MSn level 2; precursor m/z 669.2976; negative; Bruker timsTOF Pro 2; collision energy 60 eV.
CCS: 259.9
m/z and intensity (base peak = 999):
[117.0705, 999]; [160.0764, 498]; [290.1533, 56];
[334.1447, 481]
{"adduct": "[2M-H]-", "neutral_mass": "335.1521", "formula": "C21H21NO3", "precursor_ion": "C42H41N2O6-", "fragments": "334.1447 C21H20NO3-; 290.1533 C20H20NO-; 160.0764 C10H10NO-; 117.0705 C9H9-", "groups": "carboxylic acid; amide; benzene ring; pyrrolidine", "smiles": "C1CCc2cc(C(=O)N3CC(C(=O)O)C(c4ccccc4)C3)ccc21", "name": "rac-(3R,4R)-1-(2,3-dihydro-1H-indene-5-carbonyl)-4-phenylpyrrolidine-3-carboxylic acid"}
